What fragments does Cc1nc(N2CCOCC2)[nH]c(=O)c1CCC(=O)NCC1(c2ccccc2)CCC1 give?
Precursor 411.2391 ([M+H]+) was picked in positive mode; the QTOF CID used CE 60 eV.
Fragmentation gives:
strong (>30%): 208.109 [C10H14N3O2+]
medium (5-30%): 96.045 164.083 [C8H10N3O+]
weak (<5%): 91.055 [C7H7+] 110.061 [C6H8NO+] 178.098 [C9H12N3O+] 222.124 [C11H16N3O2+]
